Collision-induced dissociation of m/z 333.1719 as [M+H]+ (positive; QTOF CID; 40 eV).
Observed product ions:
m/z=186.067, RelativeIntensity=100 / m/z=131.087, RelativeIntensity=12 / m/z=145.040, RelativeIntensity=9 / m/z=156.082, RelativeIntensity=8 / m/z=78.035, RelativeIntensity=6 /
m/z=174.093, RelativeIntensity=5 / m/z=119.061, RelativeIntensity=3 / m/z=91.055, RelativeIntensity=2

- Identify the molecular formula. C20H20N4O
- What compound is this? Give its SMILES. Cc1cccc2c1CCN(C(=O)c1cnn(-c3ccccn3)c1C)C2
